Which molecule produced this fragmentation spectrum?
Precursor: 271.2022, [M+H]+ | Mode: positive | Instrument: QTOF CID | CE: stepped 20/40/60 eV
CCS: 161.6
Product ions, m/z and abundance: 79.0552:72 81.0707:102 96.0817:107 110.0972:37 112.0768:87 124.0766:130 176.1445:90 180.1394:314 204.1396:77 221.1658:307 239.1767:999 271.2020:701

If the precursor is [M+H]+, then M = 271.2022 - 1.0073 = 270.1949 Da.
4 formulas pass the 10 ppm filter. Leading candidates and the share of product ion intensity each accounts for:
C14H26N2O3 +2.1 ppm, 80%
C12H23FN6 -7.0 ppm, 18%
C7H23FN8O2 +7.9 ppm, 17%
C14H26F4 -7.9 ppm, 0%
Since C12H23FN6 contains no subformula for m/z 239.1767, and C14H26N2O3 yields C13H23N2O2+, the latter is preferred.
Fragment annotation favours C14H26N2O3, with a +2.1 ppm error and RDBE of 3.
Subformula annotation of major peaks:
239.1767 C13H23N2O2+, loss of methanol (CH4O)
221.1658 C13H21N2O+, loss of CH6O2
180.1394 C11H18NO+, loss of C3H9NO2
124.0766 C7H10NO+, loss of C7H17NO2
96.0817 C6H10N+, loss of C8H17NO3
Interpreted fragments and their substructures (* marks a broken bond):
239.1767 *C1(CN2CCCC(O)(CC(N)=O)C2)CCCC1
221.1658 *C1(CN2CCCC(*)(CC(N)=O)C2)CCCC1
180.1394 *C1(O)CCCN(CC2(*)CCCC2)C1
These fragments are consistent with 2-{3-hydroxy-1-[(1-methoxycyclopentyl)methyl]piperidin-3-yl}acetamide, C14H26N2O3 (C1CCN(CC2(OC)CCCC2)CC1(O)CC(N)=O).
Closely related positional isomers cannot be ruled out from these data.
